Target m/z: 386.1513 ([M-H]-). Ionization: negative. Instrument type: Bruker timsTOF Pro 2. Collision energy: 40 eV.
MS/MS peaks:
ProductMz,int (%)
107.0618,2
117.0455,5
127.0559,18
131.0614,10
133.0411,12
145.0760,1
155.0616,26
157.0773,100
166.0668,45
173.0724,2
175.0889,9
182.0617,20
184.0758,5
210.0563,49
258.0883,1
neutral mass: 387.1583
precursor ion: C23H20N3O3-
fragments: 210.0563 C13H8NO2-, 182.0617 C12H8NO-, 166.0668 C12H8N-, 157.0773 C10H9N2-, 155.0616 C10H7N2-
formula: C23H21N3O3
smiles: O=C(CNC(=O)c1ccc2ccccc2c1)Nc1ccccc1N1CCCC1=O
